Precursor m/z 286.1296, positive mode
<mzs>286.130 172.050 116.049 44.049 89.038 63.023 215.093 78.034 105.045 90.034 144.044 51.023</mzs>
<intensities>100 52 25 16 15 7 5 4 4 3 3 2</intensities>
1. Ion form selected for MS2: [M+H]+
2. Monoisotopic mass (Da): 285.1226
3. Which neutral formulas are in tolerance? C10H20FNO7 (-0.2 ppm), C14H15N5O2 (-0.9 ppm), C11H19ClF3N3 (+1.3 ppm); 12 CHNOPSFCl formulas within 5 ppm
4. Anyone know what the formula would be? C14H15N5O2
5. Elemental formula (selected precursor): C14H16N5O2+
6. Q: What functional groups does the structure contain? amide; lactam; pyridine; pyrazole
7. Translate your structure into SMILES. O=C1CN(C(=O)c2cn[nH]c2-c2ccncc2)CCCN1
8. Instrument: Orbitrap ID-X, MSn scans merged into one pseudo-MS2
9. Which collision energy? stepped or merged NCE 15/20/40/45/60
